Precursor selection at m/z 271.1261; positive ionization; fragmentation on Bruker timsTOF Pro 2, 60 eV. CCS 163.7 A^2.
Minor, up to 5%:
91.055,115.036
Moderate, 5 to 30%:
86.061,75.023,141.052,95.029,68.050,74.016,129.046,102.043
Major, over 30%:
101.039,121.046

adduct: [M+H]+
diagnostic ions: 91.055 = benzyl/tropylium
formula: C13H16F2N2O2
smiles: c1(F)ccc(C(C)NC(=O)C2CC(O)CN2)c(F)c1
